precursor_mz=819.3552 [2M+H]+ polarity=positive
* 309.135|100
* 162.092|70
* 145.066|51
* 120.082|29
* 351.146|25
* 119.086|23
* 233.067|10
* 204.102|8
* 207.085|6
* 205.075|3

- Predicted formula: C21H23N5O4
- Assigned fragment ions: 351.146 C19H19N4O3+, 309.135 C17H17N4O2+, 162.092 C10H12NO+, 145.066 C10H9O+, 120.082 C8H10N+
- Functional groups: amide; benzene ring; pyridine; pyrimidine
- SMILES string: Cc1ccc(C(CC(=O)Nc2cnc3c(c2)c(=O)n(C)c(=O)n3C)NC(C)=O)cc1
- Best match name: N-{1,3-dimethyl-2,4-dioxo-1H,2H,3H,4H-pyrido[2,3-d]pyrimidin-6-yl}-3-acetamido-3-(4-methylphenyl)propanamide
- Instrument: Bruker timsTOF Pro 2
- CE: 60 eV
- CCS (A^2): 282.2
